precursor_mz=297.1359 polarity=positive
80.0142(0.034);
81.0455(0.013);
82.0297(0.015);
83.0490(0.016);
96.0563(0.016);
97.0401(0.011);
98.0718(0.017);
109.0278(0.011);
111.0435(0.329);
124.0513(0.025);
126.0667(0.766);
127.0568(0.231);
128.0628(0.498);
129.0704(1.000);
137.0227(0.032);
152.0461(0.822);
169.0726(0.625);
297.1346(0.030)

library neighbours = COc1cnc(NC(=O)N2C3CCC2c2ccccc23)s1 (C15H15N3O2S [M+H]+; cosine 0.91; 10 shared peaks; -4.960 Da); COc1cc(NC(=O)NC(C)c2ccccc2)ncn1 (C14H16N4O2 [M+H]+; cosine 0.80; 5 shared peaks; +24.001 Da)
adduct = [M+H]+
formula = C16H16N4O2
precursor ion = C16H17N4O2+
fragments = 169.0726 C6H9N4O2+; 152.0461 C6H6N3O2+; 129.0704 C10H9+; 128.0628 C10H8+; 126.0667 C5H8N3O+
smiles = COc1ccc(NC(=O)N2C3CCC2c2ccccc23)nn1
instrument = Bruker timsTOF Pro 2
collision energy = stepped 20/40/60 eV
